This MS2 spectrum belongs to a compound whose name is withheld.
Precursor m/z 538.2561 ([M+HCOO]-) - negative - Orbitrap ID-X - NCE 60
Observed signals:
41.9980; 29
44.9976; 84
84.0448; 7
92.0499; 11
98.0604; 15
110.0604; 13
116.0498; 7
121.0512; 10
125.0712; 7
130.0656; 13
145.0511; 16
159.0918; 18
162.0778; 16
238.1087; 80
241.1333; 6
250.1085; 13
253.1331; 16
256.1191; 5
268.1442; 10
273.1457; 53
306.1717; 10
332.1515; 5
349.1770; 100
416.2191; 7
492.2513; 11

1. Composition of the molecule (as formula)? C29H31N7O
2. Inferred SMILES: Cc1nnc(N2CCC(C(=O)NCCc3c[nH]c4ccccc34)CC2)c2nn(-c3ccccc3)c(C)c12
3. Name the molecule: 1-{3,4-DIMETHYL-2-PHENYL-2H-PYRAZOLO[3,4-D]PYRIDAZIN-7-YL}-N-[2-(1H-INDOL-3-YL)ETHYL]PIPERIDINE-4-CARBOXAMIDE
